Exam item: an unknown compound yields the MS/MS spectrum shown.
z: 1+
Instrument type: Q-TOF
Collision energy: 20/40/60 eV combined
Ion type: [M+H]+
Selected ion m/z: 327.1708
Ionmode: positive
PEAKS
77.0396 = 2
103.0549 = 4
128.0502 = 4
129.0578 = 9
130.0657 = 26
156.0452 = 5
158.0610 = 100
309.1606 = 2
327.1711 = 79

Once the [M+H]+ adduct is accounted for, M = 327.1708 - 1.0073 = 326.1635 Da.
Candidate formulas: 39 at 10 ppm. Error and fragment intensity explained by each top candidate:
C19H22N2O3 +1.5 ppm, 99%
C13H23N6O2P +4.6 ppm, 97%
C12H19FN8O2 +6.2 ppm, 97%
C15H18N8O +9.7 ppm, 97%
Assigned: C19H22N2O3; ppm error +1.5; rings + double bonds 10.
Going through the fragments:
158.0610 C10H8NO+, loss of C9H15NO2
156.0452 C10H6NO+, loss of C9H17NO2
130.0657 C9H8N+, loss of C10H15NO3
129.0578 C9H7N+, loss of C10H16NO3
103.0549 C8H7+, loss of C11H16N2O3
Result: 2-(quinoline-5-carbonyl)-9-oxa-2-azaspiro[5.5]undecan-5-ol | C19H22N2O3 | O=C(c1cccc2ncccc12)N1CCC(O)C2(CCOCC2)C1
